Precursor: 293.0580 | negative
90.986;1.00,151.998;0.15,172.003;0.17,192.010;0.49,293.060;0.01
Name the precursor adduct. [M-H]-. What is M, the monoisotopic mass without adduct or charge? 294.0650. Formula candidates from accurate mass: C10H16Cl2N4O2 (+0.8 ppm), C11H13F3N2O2S (+1.0 ppm), C9H10N8O2S (+1.8 ppm), C10H18ClF3O2S (-5.2 ppm); 57 CHNOPSFCl formulas within 10 ppm. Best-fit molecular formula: C11H13F3N2O2S. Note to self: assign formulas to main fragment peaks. 192.010 C7H5F3NS-, 172.003 C7H4F2NS-, 151.998 C7H3FNS-. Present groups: amide, alcohol, thioether, pyridine, trifluoromethyl. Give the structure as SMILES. CC(CO)NC(=O)CSc1ccc(C(F)(F)F)cn1. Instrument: Bruker timsTOF Pro 2. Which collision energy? 20/40/60 eV combined. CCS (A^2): 160.6.
